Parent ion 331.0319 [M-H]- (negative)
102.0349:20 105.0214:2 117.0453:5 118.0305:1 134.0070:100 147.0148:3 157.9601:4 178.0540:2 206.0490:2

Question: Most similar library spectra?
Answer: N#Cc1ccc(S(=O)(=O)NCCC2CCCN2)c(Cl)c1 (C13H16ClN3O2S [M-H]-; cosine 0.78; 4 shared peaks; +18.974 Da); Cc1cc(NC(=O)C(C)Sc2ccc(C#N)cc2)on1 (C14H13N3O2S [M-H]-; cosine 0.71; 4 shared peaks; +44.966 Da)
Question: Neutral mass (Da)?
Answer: 332.0386
Question: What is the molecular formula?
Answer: C16H13ClN2O2S
Question: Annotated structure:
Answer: N#Cc1ccc(SCC(=O)Nc2cc(OC)ccc2Cl)cc1
Question: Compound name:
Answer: N-(2-chloro-5-methoxyphenyl)-2-[(4-cyanophenyl)sulfanyl]acetamide
Question: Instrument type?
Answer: Bruker timsTOF Pro 2
Question: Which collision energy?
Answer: 60 eV
Question: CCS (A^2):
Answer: 176.7
